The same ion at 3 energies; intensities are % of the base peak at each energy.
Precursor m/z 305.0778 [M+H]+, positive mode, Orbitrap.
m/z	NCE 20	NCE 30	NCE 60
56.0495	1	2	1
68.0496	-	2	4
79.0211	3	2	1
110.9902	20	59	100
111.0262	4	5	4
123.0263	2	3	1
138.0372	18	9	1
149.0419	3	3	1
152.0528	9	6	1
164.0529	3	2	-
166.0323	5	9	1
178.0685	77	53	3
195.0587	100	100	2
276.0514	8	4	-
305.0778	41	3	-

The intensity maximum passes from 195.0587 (C9H11N2OS+) at low energy to 110.9902 (C5H3OS+) at high energy.
Product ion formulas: 195.0587 C9H11N2OS+, 178.0685 C10H12NS+, 138.0372 C7H8NS+, 110.9902 C5H3OS+. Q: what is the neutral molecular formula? C15H16N2OS2. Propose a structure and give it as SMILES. O=C(c1ccsc1)N1CC(N2CCc3sccc3C2)C1.
